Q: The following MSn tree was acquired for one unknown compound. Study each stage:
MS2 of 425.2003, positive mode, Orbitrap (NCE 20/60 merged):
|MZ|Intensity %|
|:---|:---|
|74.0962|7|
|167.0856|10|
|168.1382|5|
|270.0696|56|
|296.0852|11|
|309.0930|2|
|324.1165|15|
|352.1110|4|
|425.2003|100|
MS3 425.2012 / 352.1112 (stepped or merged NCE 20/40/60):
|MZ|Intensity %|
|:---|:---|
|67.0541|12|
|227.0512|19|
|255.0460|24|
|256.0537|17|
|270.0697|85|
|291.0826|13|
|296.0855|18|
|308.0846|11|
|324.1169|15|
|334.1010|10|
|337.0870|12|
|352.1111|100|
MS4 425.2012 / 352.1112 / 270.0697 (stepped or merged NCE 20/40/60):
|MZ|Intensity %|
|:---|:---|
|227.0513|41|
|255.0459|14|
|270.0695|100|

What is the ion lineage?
C23H29N4O2S+, minus C4H11N gives C19H18N3O2S+, minus C5H6O gives C14H12N3OS+
1. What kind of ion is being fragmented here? [M+H]+
2. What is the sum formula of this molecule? C23H28N4O2S
3. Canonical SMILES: c1ccc(OC)cc1-c1ccc2nc(N3CCC(C(=O)N(CC)CC)CC3)sc2n1
4. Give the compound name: N,N-DIETHYL-1-[5-(3-METHOXYPHENYL)-[1,3]THIAZOLO[5,4-B]PYRIDIN-2-YL]PIPERIDINE-4-CARBOXAMIDE
